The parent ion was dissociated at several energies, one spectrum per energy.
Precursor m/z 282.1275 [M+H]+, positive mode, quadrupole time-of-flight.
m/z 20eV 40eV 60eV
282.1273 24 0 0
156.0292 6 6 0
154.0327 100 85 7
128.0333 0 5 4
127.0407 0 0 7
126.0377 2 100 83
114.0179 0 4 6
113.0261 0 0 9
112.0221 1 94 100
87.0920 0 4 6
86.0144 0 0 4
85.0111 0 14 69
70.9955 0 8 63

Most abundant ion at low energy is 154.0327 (C7H8NOS+); at high energy it is 112.0221 (C5H6NS+).
Formula: C13H19N3O2S
Smiles: CC(=O)N1CCN(C(=O)CCc2csc(C)n2)CC1
